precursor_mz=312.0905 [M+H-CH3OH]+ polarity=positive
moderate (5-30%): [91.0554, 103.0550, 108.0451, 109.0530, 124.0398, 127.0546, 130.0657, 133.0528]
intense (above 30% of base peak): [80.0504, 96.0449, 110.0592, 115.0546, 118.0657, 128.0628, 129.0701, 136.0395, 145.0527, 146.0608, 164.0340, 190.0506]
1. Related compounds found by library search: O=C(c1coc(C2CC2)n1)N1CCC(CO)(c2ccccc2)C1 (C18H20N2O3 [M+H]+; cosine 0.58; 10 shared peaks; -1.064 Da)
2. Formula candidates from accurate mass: C15H21NO6S (+1.4 ppm), C15H22Cl2F3N (+3.8 ppm), C23H18ClN (-9.7 ppm); 70 CHNOPSFCl formulas within 10 ppm
3. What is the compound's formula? C15H21NO6S
4. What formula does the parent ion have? C14H18NO5S+
5. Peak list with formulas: 164.0340 C8H6NO3+, 146.0608 C9H8NO+, 145.0527 C9H7NO+, 136.0395 C7H6NO2+, 124.0398 C6H6NO2+, 118.0657 C8H8N+, 110.0592 C6H8NO+, 80.0504 C5H6N+
6. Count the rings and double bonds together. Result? 6
7. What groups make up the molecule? ester, phenol, methoxy, aniline nitrogen, sulfonamide, benzene ring
8. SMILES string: CCOC(=O)c1ccc(NS(=O)(=O)CC2(OC)CCC2)c(O)c1
9. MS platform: Bruker timsTOF Pro 2
10. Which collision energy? 60 eV
11. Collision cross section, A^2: 173.6
